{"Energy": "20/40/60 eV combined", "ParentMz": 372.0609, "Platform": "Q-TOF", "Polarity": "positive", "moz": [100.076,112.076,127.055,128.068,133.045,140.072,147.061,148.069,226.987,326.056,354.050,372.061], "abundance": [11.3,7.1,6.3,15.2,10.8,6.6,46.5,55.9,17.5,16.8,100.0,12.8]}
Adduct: [M+H]+
Neutral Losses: H2O (water) to 354.050, CH2O2 (formic acid (or H2O + CO)) to 326.056
Formula: C16H19BrFNO3
Smiles: CC(CC(=O)O)CC(=O)N1CCCC1c1cc(F)cc(Br)c1
